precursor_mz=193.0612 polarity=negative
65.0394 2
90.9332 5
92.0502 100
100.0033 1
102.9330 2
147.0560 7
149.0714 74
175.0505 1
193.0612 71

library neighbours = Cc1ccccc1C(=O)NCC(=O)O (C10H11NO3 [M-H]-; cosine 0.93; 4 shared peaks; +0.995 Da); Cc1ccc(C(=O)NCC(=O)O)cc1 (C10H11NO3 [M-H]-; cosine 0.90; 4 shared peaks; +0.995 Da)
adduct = [M-H]-
formula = C9H10N2O3
precursor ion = C9H9N2O3-
class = Benzene and substituted derivatives / Benzoic acids and derivatives
np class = Amino acids and Peptides > Small peptides
smiles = Nc1ccc(C(=O)NCC(=O)O)cc1
name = 4-Aminohippuric acid
instrument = Orbitrap ID-X, MSn scans merged into one pseudo-MS2
collision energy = merged NCE 20/30/40/60
